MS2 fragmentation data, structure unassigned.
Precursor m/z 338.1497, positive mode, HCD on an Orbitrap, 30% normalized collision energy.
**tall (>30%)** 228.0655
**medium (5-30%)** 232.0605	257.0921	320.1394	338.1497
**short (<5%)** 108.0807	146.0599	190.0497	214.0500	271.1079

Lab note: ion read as [M+H]+, so M = 338.1497 - 1.0073 = 337.1424 Da.
Of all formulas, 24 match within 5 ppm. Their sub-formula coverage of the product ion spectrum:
C9H17F2N9O3 +0.5 ppm, 88%
C19H19N3O3 -0.6 ppm, 89%
C14H22F3N3OS -3.4 ppm, 91%
Result: C19H19N3O3 (-0.6 ppm, RDBE 12). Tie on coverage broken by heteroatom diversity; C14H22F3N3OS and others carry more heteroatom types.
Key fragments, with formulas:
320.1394 C19H18N3O2+, loss of water (H2O)
271.1079 C15H15N2O3+, loss of C4H5N
257.0921 C14H13N2O3+, loss of C5H7N
228.0655 C13H10NO3+, loss of C6H10N2
214.0500 C12H8NO3+, loss of C7H12N2
Structural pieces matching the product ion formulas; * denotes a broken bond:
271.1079 *CCNC(=O)c1cn(-c2ccccc2)c(=O)cc1OC
257.0921 *CNC(=O)c1cn(-c2ccccc2)c(=O)cc1OC
228.0655 *C(=O)c1cn(-c2ccccc2)c(=O)cc1OC
214.0500 *Oc1cc(=O)n(-c2ccccc2)cc1C(*)=O
The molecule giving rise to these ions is COc1cc(=O)n(-c2ccccc2)cc1C(=O)NCCn1cccc1 (C19H19N3O3).
